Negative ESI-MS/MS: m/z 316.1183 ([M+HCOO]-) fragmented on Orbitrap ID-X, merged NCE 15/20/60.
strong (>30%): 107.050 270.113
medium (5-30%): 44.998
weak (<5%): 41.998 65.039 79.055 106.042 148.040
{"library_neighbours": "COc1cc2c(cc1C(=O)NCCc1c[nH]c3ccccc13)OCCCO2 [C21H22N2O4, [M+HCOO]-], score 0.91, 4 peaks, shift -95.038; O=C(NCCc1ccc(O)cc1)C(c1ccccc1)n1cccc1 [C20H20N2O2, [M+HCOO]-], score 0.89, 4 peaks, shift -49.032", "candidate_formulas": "C8H21N3O5S (-0.3 ppm), C11H17F4NO2 (+2.0 ppm), C16H17NO3 (-2.8 ppm), C9H14FN7O2 (+2.9 ppm), C8H19ClFN5O2 (-3.8 ppm); 10 CHNOPSFCl formulas within 5 ppm", "formula": "C16H17NO3", "fragments": "270.113 C16H16NO3-; 107.050 C7H7O-", "smiles": "COc1cccc(CNC(=O)Cc2cccc(O)c2)c1"}
